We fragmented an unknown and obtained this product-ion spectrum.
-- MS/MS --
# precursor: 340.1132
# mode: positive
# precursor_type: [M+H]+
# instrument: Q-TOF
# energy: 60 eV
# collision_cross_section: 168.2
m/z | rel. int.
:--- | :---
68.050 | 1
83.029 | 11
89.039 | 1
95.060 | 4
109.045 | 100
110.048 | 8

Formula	C15H18FN3O3S
Smiles	COC1CC(c2ncc[nH]2)N(S(=O)(=O)Cc2ccc(F)cc2)C1
